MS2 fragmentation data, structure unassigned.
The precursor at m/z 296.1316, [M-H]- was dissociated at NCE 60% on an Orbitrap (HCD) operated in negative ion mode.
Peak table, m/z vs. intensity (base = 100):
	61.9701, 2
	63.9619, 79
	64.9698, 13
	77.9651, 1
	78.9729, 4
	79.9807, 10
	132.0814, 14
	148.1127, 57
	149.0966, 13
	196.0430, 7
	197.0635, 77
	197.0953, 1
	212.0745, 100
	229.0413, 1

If [M-H]- is correct, the neutral compound is 296.1316 + 1.0073 = 297.1389 Da.
There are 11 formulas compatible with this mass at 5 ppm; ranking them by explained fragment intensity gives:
C8H20FN7O2S +1.9 ppm, 99%
C15H23NO3S -3.3 ppm, 99%
C9H24N5O2PS +0.1 ppm, 94%
C13H17F2N5O -4.2 ppm, 71%
C16H16FN5 -0.3 ppm, 66%
Parsimony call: C15H23NO3S (-3.3 ppm, RDBE 5) beats C8H20FN7O2S, which covers the fragments equally but needs more heteroatom kinds.
Top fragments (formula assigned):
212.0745 C10H14NO2S-, loss of C5H8O
197.0635 C10H13O2S-, loss of C5H9NO
196.0430 C9H10NO2S-, loss of C6H12O
79.9807 H2NO2S-, loss of C15H20O
78.9729 HNO2S-, loss of C15H21O
64.9698 HO2S-, loss of C15H21NO
63.9619 O2S-, loss of C15H22NO
These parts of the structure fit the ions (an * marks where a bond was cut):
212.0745 *NS(=O)(=O)c1ccc(C(C)(C)C)cc1
197.0635 *S(=O)(=O)c1ccc(C(C)(C)C)cc1
79.9807 *NS(*)(=O)=O
78.9729 *NS(*)(=O)=O
Result: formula C15H23NO3S, SMILES c1cc(S(=O)(=O)NCC2(O)CCC2)ccc1C(C)(C)C
Exact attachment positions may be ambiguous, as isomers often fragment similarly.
